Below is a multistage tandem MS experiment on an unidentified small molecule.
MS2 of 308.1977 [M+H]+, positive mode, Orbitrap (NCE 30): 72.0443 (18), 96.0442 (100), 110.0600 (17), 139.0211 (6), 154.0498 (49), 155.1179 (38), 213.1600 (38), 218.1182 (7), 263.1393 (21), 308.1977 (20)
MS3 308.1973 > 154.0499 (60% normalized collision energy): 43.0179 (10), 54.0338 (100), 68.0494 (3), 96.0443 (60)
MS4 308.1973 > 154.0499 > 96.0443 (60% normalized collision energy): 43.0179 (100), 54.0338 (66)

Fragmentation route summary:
C16H26N3O3+ -(C9H18N2)-> C7H8NO3+ -(C2H2O2)-> C5H6NO+
Top-ranked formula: C16H25N3O3. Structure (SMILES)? Cc1cnc(COCC(=O)N2CCC3(CCCN3C)CC2)o1.
